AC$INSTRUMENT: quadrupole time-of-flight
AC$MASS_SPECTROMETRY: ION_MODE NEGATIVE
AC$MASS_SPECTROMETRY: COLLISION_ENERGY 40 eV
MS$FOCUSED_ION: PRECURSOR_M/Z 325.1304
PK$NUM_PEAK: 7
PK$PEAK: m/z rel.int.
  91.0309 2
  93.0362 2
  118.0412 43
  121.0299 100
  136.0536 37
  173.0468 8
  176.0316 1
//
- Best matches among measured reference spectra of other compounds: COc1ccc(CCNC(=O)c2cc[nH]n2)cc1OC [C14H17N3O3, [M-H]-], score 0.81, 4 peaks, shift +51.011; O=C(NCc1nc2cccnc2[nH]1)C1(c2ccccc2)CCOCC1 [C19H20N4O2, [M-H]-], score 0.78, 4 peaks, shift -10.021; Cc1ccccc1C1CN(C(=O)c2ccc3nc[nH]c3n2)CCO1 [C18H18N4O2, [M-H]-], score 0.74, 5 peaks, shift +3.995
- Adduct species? [M-H]-
- exact_mass_neutral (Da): 326.1379
- Which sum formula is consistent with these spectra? C17H18N4O3
- Can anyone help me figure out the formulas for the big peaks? 173.0468 C8H5N4O-, 121.0299 C7H5O2-, 118.0412 C6H4N3-
- Annotated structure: c1(OC)ccc(CC(=O)NCc2nnc3ccccn23)cc1OC
